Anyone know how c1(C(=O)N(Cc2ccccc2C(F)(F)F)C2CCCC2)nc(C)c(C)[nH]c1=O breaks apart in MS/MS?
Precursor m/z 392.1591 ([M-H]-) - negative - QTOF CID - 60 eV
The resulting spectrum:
* m/z 122.0480: 59
* m/z 123.0557: 100
* m/z 134.0393: 18
* m/z 145.0266: 31
* m/z 151.0522: 9
* m/z 187.0313: 10
* m/z 199.0261: 4
* m/z 210.0298: 9
* m/z 219.1141: 6
* m/z 220.0528: 8
* m/z 222.0448: 9
* m/z 236.0834: 36
* m/z 237.0706: 7
* m/z 262.0625: 7
* m/z 263.0711: 35
* m/z 265.0655: 26
* m/z 266.0740: 7
* m/z 284.0847: 5
* m/z 285.0731: 8
* m/z 305.0783: 22
